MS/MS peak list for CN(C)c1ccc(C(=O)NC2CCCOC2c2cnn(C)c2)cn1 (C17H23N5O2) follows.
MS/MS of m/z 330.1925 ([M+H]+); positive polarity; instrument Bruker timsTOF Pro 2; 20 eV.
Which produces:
mz = 149.0719,165.1030,166.0986,330.1931
RA = 100,25,14,4
ion = C8H9N2O+,C9H13N2O+,C8H12N3O+,C17H24N5O2+
Collision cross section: 184.2
